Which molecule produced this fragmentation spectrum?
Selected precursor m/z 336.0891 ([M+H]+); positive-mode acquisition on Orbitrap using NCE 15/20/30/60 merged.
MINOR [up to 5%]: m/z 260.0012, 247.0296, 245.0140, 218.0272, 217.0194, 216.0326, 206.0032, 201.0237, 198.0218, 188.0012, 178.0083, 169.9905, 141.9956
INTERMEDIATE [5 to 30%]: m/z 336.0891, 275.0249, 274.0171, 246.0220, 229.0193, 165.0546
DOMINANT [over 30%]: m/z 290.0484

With [M+H]+ as the ion type, we get M = 336.0891 - 1.0073 = 335.0818.
Mass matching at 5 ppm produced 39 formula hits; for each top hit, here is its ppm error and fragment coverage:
C11H18ClN5O3S -0.2 ppm, 94%
C10H18N5O4PS +0.3 ppm, 100%
C9H14FN7O4S +1.9 ppm, 100%
C16H17NO5S -2.7 ppm, 100%
C9H17N7O3S2 -4.8 ppm, 96%
Candidate C16H17NO5S preferred (-2.7 ppm, RDBE 9); candidates such as C10H18N5O4PS achieve the same coverage only with more heteroatom kinds.
Peak-by-peak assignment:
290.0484 C14H12NO4S+, loss of ethanol (C2H6O)
275.0249 C13H9NO4S+, loss of C3H9O
274.0171 C13H8NO4S+, loss of C3H10O
246.0220 C12H8NO3S+, loss of C4H10O2
229.0193 C12H7NO2S+, loss of C4H11O3
Cleavage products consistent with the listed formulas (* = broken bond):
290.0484 *C(=O)c1nc(C)sc1C(=O)c1ccc(OC)c(OC)c1
Result: Ethyl 5-(3,4-dimethoxybenzoyl)-2-methyl-1,3-thiazole-4-carboxylate | C16H17NO5S | CCOC(=O)c1nc(C)sc1C(=O)c1ccc(OC)c(OC)c1
